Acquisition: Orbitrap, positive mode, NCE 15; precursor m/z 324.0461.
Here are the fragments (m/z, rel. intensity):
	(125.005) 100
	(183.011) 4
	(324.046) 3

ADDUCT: [M+H]+
PRECURSOR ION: C15H15ClNO3S+
FORMULA: C15H14ClNO3S
RDBE: 9
GROUPS: ester; amide; benzene ring; thiophene; aryl chloride
SMILES: Cc1ccsc1C(=O)OCC(=O)NCc1cccc(Cl)c1
